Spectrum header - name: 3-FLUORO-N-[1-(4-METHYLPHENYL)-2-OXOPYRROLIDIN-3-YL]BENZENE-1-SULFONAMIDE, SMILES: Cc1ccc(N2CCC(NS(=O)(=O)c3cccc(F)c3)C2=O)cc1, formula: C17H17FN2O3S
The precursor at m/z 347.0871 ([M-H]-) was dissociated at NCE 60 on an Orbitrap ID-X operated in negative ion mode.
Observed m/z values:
95.0292: 1.00
109.0448: 0.90
63.9616: 0.36
158.9906: 0.34
200.0168: 0.19
64.9695: 0.17
136.0554: 0.11
111.0241: 0.09
